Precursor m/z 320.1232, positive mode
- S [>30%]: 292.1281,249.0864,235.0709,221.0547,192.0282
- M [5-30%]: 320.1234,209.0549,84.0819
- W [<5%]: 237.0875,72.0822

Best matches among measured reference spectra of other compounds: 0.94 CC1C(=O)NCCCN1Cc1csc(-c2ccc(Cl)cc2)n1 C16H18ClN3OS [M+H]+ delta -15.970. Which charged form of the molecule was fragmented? [M+H]+. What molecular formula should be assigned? C16H18FN3OS. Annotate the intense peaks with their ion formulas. 292.1281 C15H19FN3S+; 249.0864 C13H14FN2S+; 235.0709 C12H12FN2S+; 221.0547 C11H10FN2S+; 209.0549 C10H10FN2S+; 192.0282 C10H7FNS+; 84.0819 C5H10N+. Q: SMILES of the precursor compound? CC1C(=O)NCCCN1Cc1csc(-c2ccc(F)cc2)n1. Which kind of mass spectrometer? Bruker timsTOF Pro 2. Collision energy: 20 eV. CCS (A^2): 170.3.
